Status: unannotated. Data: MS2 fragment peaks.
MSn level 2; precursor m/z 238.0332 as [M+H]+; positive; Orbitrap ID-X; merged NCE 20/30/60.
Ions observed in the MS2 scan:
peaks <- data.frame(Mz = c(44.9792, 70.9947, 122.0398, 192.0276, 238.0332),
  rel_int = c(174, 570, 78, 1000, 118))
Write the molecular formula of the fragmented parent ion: C11H9FNO2S+. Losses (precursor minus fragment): CH2O2 (formic acid (or H2O + CO)) to 192.0276. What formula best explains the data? C11H8FNO2S. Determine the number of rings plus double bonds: 8. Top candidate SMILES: O=C(O)Cc1csc(-c2ccccc2F)n1.
